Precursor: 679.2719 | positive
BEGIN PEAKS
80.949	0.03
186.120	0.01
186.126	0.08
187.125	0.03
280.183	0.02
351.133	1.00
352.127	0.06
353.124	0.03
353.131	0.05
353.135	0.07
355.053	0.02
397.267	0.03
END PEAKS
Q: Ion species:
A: [2M+Na]+
Q: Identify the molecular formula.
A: C18H20N2O4
Q: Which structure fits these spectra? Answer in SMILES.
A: CCOc1ccc(C2CC2NC(=O)c2c[nH]c(=O)cc2OC)cc1
Q: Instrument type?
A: Bruker timsTOF Pro 2
Q: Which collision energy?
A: 40 eV
